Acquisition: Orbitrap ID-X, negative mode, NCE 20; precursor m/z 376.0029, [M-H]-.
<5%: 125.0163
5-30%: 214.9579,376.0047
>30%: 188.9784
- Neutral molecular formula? C15H11ClF3NO3S
- Precursor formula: C15H10ClF3NO3S-
- Structure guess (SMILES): O=C(CS(=O)(=O)c1ccc(Cl)cc1)Nc1ccc(C(F)(F)F)cc1
